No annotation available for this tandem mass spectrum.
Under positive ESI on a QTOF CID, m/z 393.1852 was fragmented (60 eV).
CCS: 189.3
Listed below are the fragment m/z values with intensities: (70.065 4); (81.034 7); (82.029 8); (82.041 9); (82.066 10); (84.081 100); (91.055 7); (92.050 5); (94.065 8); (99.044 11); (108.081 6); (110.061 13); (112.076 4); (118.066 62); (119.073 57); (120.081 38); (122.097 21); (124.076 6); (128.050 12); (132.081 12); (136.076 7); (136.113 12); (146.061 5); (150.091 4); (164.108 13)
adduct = [M+H]+
formula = C20H28N2O4S
smiles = CCOC1CC(C(=O)N2CCCC(S(=O)(=O)N3CCc4ccccc43)C2)C1
